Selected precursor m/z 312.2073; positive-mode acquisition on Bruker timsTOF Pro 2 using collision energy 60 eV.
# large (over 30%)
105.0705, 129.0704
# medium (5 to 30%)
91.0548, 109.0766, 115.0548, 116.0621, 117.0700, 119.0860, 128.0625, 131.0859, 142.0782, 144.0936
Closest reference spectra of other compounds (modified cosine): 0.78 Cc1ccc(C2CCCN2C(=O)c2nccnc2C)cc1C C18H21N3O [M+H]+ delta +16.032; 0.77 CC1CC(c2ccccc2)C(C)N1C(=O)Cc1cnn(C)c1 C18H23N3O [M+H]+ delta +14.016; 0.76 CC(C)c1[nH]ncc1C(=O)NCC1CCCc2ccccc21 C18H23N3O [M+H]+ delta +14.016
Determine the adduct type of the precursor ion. [M+H]+
Composition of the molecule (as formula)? C19H25N3O
Determine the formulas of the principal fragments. 144.0936 C11H12+, 131.0859 C10H11+, 129.0704 C10H9+, 128.0625 C10H8+, 119.0860 C9H11+, 115.0548 C9H7+, 105.0705 C8H9+, 91.0548 C7H7+
How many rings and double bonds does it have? 9
Which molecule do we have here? 2-(1-methyl-1H-pyrazol-4-yl)-1-(3,3,7-trimethyl-1,2,3,4-tetrahydroisoquinolin-2-yl)propan-1-one
Molecular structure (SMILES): c1(C(C)C(=O)N2Cc3cc(C)ccc3CC2(C)C)cnn(C)c1
